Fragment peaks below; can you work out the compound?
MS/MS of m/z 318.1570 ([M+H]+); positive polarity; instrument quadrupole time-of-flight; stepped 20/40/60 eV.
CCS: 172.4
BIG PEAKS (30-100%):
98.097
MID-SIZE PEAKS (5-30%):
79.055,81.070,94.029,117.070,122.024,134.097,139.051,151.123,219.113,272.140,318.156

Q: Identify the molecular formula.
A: C15H19N5O3
Q: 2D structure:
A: C1CCCC(n2cc(CO)nn2)C1NC(=O)c1ncccc1O
